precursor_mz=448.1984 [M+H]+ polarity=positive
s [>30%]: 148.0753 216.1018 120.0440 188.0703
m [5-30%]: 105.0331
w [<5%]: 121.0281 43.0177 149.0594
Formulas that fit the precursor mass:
C23H33Cl2F2NO (+0.9 ppm), C24H25N5O4 (+1.0 ppm), C14H31FN5O8P (+3.8 ppm); 78 CHNOPSFCl formulas within 5 ppm
Write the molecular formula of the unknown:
C24H25N5O4
Precursor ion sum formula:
C24H26N5O4+
The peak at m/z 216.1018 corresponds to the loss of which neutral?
C11H12N4O2
Inferred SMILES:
O=C(Nc1ccccc1OC)c1nnn(Cc2nc(-c3ccc(OCC)cc3)oc2C)c1C
Instrument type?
Orbitrap ID-X
Collision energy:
60% (normalized)
